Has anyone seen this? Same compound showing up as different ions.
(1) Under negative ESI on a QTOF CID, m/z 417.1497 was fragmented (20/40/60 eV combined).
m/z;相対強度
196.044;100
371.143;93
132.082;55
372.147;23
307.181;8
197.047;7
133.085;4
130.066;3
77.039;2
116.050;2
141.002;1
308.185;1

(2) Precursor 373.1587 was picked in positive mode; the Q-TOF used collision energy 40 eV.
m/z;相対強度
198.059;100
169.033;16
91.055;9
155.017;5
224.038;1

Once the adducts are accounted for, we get 372.1515 from 417.1497 as [M+HCOO]-; 372.1514 from 373.1587 as [M+H]+.
Question: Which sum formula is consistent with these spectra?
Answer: C20H24N2O3S
Question: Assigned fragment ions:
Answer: from the [M+H]+ precursor, 198.059 C9H12NO2S+, 169.033 C8H9O2S+, 155.017 C7H7O2S+, 91.055 C7H7+
Question: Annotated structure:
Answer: CC(CCc1ccccc1)NC(=O)N1CCS(=O)(=O)c2ccccc2C1
